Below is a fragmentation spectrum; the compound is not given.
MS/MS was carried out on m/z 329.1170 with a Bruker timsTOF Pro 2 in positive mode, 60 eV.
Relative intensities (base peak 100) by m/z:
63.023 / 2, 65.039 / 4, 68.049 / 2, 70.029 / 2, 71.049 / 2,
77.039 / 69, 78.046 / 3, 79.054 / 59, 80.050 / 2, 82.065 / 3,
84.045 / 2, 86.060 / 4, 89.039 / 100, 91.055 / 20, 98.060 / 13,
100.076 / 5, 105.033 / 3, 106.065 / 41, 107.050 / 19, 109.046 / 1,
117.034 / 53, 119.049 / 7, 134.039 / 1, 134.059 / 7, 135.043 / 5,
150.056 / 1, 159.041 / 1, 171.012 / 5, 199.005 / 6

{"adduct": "[M+H]+", "diagnostic_ions": "77.039 = phenyl", "formula": "C14H20N2O5S", "rdbe": "6", "groups": "amide, methoxy, sulfonamide, benzene ring, morpholine", "smiles": "COCC1CN(S(=O)(=O)c2ccc(C)c(C(N)=O)c2)CCO1"}
